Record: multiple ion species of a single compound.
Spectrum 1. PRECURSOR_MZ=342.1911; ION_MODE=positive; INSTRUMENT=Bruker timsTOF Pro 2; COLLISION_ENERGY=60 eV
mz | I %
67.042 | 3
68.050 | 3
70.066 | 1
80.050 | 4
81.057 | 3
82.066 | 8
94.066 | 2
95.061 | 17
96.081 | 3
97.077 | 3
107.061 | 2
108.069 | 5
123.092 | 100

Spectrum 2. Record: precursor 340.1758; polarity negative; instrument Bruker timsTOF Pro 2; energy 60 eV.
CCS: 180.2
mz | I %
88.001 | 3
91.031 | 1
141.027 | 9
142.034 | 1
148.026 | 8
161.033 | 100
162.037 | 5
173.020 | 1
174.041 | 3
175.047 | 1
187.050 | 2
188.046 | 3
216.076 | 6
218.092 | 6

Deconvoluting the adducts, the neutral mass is 341.1838 from 342.1911 as [M+H]+, 341.1831 from 340.1758 as [M-H]-.
- Molecular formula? C16H22F3N5
- Major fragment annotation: from the [M-H]- precursor, 218.092 C9H11F3N3-, 216.076 C9H9F3N3-, 161.033 C6H4F3N2-, 148.026 C5H3F3N2-, 141.027 C6H3F2N2-
- Connectivity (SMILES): CCc1nn(C)cc1CN1CCCC(c2ncc(C(F)(F)F)[nH]2)C1
